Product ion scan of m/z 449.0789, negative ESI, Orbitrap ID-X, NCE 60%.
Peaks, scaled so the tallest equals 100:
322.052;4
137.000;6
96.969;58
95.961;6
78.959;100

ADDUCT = [M-H]-
NEUTRAL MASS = 450.0853
FORMULA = C17H16FN6O6P
FRAGMENTS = 96.969 H2O4P-, 95.961 HO4P-, 78.959 O3P-
CLASS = Organoheterocyclic compounds > Pyridines and derivatives > Phenylpyridines
SMILES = Cn1nnc(-c2ccc(-c3ccc(N4CC(COP(=O)(O)O)OC4=O)cc3F)cn2)n1
NAME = Tedizolid phosphate
